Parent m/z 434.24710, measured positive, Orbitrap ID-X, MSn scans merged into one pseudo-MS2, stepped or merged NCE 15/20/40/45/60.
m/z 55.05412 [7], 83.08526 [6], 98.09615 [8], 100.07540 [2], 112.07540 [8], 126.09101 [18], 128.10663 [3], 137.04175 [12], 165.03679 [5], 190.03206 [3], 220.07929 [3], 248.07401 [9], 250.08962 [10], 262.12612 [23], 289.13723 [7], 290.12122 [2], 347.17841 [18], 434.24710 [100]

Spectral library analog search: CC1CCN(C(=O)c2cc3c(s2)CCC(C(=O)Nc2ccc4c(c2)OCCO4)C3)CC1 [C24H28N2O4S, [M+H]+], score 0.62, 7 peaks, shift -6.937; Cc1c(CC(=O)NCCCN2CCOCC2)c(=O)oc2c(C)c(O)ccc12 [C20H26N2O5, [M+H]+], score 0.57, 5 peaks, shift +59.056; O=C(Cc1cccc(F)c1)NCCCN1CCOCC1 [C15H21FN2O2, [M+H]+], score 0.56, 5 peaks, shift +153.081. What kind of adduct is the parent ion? [M+H]+. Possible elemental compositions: C23H35N3O3S (-0.2 ppm), C13H36N7O7P (-3.6 ppm), C21H40NO4PS (-4.0 ppm), C28H32FNO2 (-4.3 ppm); 47 CHNOPSFCl formulas within 5 ppm. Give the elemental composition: C23H35N3O3S. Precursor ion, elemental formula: C23H36N3O3S+. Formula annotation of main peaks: 347.17841 C19H27N2O2S+, 262.12612 C15H20NOS+, 250.08962 C13H16NO2S+, 137.04175 C8H9S+, 126.09101 C7H12NO+. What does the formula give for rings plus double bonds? 8. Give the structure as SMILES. O=C(NCCCN1CCOCC1)C1CCc2sc(C(=O)N3CCCCCC3)cc2C1. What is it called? 2-(AZEPANE-1-CARBONYL)-N-[3-(MORPHOLIN-4-YL)PROPYL]-4,5,6,7-TETRAHYDRO-1-BENZOTHIOPHENE-5-CARBOXAMIDE.
